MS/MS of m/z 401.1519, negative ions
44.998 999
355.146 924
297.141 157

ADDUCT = [M+HCOO]-
FORMULA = C20H21FN2O3
RDBE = 11
SMILES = C1(CNC(=O)COc2ccc(C)cc2)CC(=O)N(c2ccc(F)cc2)C1
INSTRUMENT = Orbitrap ID-X
COLLISION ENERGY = 20% (normalized)
